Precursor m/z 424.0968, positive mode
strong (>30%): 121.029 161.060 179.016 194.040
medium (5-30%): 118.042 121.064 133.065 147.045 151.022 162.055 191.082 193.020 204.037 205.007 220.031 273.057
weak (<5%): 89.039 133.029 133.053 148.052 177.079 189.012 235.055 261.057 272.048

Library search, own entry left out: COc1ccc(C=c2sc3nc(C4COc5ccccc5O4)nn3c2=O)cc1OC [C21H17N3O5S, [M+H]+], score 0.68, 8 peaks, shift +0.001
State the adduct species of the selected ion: [M+H]+
Molecular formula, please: C21H17N3O5S
Ion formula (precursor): C21H18N3O5S+
Determine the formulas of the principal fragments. 272.048 C13H10N3O2S+, 133.029 C8H5O2+, 121.064 C8H9O+, 121.029 C7H5O2+, 89.039 C7H5+
RDBE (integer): 15
Functional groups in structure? methoxy, benzene ring, thiazole
Structure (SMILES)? COc1ccc(C=c2sc3nc(C4COc5ccccc5O4)nn3c2=O)c(OC)c1
MS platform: Bruker timsTOF Pro 2
CE: 60 eV
Collision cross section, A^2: 214.4
